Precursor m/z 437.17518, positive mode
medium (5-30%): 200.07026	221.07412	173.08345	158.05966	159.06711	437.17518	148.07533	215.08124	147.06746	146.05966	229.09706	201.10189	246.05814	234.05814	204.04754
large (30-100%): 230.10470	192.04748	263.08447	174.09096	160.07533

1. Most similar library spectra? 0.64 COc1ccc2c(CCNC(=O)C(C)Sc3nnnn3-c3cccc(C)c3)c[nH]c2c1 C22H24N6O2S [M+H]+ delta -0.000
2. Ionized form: [M+H]+
3. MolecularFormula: C22H24N6O2S
4. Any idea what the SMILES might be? CCc1ccccc1-n1nnnc1SCC(=O)NCCc1c[nH]c2cc(OC)ccc12
5. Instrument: Orbitrap ID-X
6. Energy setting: merged NCE 15/20/60
